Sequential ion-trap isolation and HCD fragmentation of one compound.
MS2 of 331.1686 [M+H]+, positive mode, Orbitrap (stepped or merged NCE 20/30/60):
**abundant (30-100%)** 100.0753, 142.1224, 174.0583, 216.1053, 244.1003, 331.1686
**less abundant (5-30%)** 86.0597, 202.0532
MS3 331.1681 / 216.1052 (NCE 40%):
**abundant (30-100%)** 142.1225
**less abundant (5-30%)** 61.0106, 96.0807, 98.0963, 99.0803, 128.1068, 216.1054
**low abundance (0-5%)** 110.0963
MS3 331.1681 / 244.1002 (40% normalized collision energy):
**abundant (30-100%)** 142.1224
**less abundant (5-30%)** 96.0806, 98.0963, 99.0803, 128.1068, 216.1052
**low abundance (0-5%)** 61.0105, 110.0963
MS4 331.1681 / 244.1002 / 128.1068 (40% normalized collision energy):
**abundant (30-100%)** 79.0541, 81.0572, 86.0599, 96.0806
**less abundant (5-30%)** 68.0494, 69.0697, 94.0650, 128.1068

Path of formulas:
C15H27N2O4S+, minus C5H9NO2 gives C10H18NO2S+
C15H27N2O4S+, minus C4H9NO gives C11H18NO3S+, minus C4H4O2S gives C7H14NO+
1. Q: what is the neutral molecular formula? C15H26N2O4S
2. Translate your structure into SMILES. COC1CN(C(=O)CSCC(=O)N2CCOCC2)CCC1C
